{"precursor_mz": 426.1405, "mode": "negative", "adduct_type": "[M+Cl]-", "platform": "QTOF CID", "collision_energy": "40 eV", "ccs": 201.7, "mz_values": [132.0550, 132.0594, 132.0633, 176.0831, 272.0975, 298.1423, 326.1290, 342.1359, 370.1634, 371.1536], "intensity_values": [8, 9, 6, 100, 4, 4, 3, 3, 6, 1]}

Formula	C20H23F2N3O3
Groups	amide, benzene ring, pyrazole, aryl fluoride
Smiles	CC1Cc2c(C(=O)NC3(c4ccc(F)cc4F)CCOCC3)n[nH]c2C(C)O1
